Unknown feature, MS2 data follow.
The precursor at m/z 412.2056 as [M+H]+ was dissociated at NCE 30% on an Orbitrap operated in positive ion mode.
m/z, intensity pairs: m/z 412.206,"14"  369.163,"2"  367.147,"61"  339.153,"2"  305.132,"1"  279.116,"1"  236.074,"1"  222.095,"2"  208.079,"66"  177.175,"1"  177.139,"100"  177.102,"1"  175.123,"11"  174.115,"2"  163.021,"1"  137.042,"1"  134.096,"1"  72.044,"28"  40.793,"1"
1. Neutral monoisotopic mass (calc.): 411.1980
2. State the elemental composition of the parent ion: C23H30N3O2S+
3. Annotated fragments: 367.147 C21H23N2O2S+, 208.079 C11H14NOS+, 177.139 C11H17N2+
4. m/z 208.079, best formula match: C11H14NOS+
5. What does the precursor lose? C2H7N (dimethylamine or ethylamine) to 367.147
6. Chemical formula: C23H29N3O2S
7. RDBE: 11
8. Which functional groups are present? amide, aniline nitrogen, benzene ring, piperazine, thiophene
9. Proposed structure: Cc1cccc(N2CCN(C(=O)C3CCc4sc(C(=O)N(C)C)cc4C3)CC2)c1
10. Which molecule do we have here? N,N-DIMETHYL-5-[4-(3-METHYLPHENYL)PIPERAZINE-1-CARBONYL]-4,5,6,7-TETRAHYDRO-1-BENZOTHIOPHENE-2-CARBOXAMIDE
